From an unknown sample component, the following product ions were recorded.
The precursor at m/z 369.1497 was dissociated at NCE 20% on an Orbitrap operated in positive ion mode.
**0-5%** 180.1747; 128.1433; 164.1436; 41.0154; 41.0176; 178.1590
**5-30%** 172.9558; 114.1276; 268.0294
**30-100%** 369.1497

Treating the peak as [M+H]+ leaves a neutral of 369.1497 - 1.0073 = 368.1424 Da.
Taking C19H26Cl2N2O from the 49 candidates at 5 ppm (+0.6 ppm error, RDBE 7).
My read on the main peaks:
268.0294 C13H12Cl2NO+, loss of C6H15N
172.9558 C7H3Cl2O+, loss of C12H24N2
114.1276 C7H16N+, loss of C12H11Cl2NO
What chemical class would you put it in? Benzoic acids and derivatives
Identified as Clc1cc(Cl)cc(C(=O)NCC2C3CN(CCC(C)(C)C)CC23)c1 (molecular formula C19H26Cl2N2O).
Chiral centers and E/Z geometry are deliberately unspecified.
